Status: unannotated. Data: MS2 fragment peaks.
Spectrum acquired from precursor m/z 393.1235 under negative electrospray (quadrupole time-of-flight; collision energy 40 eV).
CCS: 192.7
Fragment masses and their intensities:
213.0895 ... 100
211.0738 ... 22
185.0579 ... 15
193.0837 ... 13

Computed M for [M-H]-: 393.1235 + 1.0073 = 394.1308
formula_candidates=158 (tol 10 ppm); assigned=C20H18F4N2O2; error=+0.9 ppm; rdbe=11
Working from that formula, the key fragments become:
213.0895 C12H12F3-, loss of C8H5FN2O2
211.0738 C12H10F3-, loss of C8H7FN2O2
193.0837 C12H11F2-, loss of C8H6F2N2O2
185.0579 C10H8F3-, loss of C10H9FN2O2
Bond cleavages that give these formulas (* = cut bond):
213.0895 *C1(c2cccc(C(F)(F)F)c2)CCCC1
211.0738 *C1(c2cccc(C(F)(F)F)c2)CCCC1
The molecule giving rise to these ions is c1c(NC(=O)C2(c3cccc(C(F)(F)F)c3)CCCC2)ccc(F)c1C(N)=O (C20H18F4N2O2).
